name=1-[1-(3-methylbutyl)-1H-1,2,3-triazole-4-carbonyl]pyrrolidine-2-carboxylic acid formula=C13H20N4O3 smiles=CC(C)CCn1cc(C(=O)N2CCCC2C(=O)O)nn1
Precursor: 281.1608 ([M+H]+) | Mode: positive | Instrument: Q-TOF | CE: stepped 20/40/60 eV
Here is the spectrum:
- 5–30 %: 70.0657 [C4H8N+] / 71.0861 [C5H11+] / 80.0499 [C5H6N+] / 84.0812 [C5H10N+] / 98.0607 [C5H8NO+] / 98.0970 / 114.0554 [C5H8NO2+] / 138.0917 / 179.1546 / 207.1498 / 253.1550 / 281.1613 [C13H21N4O3+]
- > 30 %: 140.1074 / 156.1023 / 166.0979 [C8H12N3O+] / 235.1558 [C12H19N4O+]
